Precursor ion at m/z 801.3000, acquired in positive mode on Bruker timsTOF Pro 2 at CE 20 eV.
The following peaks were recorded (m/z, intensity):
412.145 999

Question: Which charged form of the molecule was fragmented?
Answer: [2M+Na]+
Question: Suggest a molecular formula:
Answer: C20H21F2N3O3
